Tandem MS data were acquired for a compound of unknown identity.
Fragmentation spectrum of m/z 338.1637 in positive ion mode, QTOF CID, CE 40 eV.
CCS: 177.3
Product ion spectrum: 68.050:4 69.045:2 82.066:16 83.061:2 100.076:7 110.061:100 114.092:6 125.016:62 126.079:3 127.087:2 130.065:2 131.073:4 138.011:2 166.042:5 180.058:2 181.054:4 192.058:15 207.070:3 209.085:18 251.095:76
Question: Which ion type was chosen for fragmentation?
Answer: [M+H]+
Question: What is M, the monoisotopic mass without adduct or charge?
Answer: 337.1557
Question: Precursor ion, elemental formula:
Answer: C17H25ClN3O2+
Question: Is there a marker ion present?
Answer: 125.016 = chlorobenzyl, 100.076 = methylene-morpholinium
Question: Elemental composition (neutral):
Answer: C17H24ClN3O2
Question: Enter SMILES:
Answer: O=C1CC(NCc2ccccc2Cl)CN1CCN1CCOCC1
Question: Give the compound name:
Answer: 4-{[(2-chlorophenyl)methyl]amino}-1-[2-(morpholin-4-yl)ethyl]pyrrolidin-2-one
